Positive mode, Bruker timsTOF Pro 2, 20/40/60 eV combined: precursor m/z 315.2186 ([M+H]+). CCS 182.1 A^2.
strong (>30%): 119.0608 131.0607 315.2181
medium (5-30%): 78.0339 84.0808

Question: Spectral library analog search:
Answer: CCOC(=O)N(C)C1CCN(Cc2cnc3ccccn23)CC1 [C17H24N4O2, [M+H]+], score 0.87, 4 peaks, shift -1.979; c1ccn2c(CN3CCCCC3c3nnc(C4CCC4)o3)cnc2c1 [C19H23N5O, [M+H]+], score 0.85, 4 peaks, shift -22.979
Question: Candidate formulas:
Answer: C18H26N4O (+2.1 ppm), C8H24F2N10O (+3.4 ppm), C8H27FN10S (-3.7 ppm), C17H31ClN2O (-3.7 ppm), C12H28F2N4O3 (-5.2 ppm); 13 CHNOPSFCl formulas within 10 ppm
Question: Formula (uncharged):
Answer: C18H26N4O
Question: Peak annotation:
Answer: 131.0607 C8H7N2+, 119.0608 C7H7N2+, 84.0808 C5H10N+
Question: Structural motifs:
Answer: amide; secondary amine; pyridine; imidazole
Question: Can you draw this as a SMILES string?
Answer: CC(C)CNC(=O)C1(NCc2cnc3ccccn23)CCCC1
